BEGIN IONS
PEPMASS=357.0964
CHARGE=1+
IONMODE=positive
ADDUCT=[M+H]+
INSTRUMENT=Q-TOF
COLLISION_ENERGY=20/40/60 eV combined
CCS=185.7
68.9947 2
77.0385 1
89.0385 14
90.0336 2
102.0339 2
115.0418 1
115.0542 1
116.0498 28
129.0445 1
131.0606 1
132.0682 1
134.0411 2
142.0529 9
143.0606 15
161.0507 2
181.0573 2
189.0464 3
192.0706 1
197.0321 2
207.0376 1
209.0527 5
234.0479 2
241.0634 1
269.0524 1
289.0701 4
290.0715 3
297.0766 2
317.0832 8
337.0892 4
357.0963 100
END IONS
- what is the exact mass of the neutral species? 356.0885
- Report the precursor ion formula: C18H12F3N4O+
- What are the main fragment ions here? 337.0892 C18H11F2N4O+, 317.0832 C18H10FN4O+, 143.0606 C9H7N2+, 142.0529 C9H6N2+
- Any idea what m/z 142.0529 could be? C9H6N2+
- What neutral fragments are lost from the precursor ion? FH (hydrogen fluoride) to 337.0892
- Molecular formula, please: C18H11F3N4O
- Unsaturation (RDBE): 14
- Notes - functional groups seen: benzene ring, pyrazole, pyrimidine, trifluoromethyl
- 2D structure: FC(F)(F)c1nc(Oc2ccc(-n3cccn3)cc2)c2ccccc2n1
